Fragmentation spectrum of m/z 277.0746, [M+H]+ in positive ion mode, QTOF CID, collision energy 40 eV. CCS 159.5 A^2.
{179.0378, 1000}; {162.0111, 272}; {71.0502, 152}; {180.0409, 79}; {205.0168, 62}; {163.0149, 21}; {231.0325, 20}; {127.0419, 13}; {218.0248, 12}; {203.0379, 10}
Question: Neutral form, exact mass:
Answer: 276.0666
Question: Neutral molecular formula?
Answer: C14H13ClN2O2
Question: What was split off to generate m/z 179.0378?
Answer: C5H6O2
Question: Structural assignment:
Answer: O=C(Nc1cc(Cl)c2ccccc2n1)C1CCCO1
